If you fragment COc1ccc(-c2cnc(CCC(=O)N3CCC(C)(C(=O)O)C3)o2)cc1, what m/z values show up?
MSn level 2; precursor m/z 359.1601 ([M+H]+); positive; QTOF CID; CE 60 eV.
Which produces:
103.055 (3%)
118.042 (6%)
133.066 (100%)
135.045 (9%) = C8H7O2+
188.072 (10%) = C11H10NO2+
CCS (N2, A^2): 191.8
